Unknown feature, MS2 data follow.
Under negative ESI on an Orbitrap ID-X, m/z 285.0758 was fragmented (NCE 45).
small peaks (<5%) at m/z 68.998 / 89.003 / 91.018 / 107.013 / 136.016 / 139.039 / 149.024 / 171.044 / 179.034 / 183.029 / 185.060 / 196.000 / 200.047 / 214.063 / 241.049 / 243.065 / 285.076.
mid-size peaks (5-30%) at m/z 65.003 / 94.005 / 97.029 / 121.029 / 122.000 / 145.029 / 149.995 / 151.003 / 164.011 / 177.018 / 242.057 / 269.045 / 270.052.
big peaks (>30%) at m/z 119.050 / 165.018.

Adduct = [M-H]-
Formula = C16H14O5
Smiles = COc1cc(O)cc(O)c1C(=O)C=Cc1ccc(O)cc1
Name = Helichrysetin
Main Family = Zingiberaceae
